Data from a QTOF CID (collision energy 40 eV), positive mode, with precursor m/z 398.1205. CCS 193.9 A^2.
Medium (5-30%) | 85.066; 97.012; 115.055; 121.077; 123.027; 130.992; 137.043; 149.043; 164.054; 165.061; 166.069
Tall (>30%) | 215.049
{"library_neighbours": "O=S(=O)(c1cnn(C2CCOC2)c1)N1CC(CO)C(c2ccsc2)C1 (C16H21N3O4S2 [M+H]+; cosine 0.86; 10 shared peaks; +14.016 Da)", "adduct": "[M+H]+", "formula": "C17H23N3O4S2", "fragments": "137.043 C8H9S+; 130.992 C3H3N2O2S+; 123.027 C7H7S+", "rdbe": "8", "groups": "alcohol, sulfonamide, pyrrolidine, thiophene, pyrazole", "smiles": "O=S(=O)(c1cnn(C2CCOCC2)c1)N1CC(CO)C(c2ccsc2)C1", "name": "(1-{[1-(oxan-4-yl)-1H-pyrazol-4-yl]sulfonyl}-4-(thiophen-3-yl)pyrrolidin-3-yl)methanol"}
